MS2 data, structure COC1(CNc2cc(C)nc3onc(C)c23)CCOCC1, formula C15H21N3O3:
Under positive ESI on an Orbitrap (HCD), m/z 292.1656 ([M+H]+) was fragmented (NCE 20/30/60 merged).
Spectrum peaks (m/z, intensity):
67.0539:7 112.0754:9 120.0440:11 135.0549:14 162.0659:15 200.0815:14 201.1019:7 210.0219:12 214.0975:18 216.1131:9 260.1392:86 292.1657:100
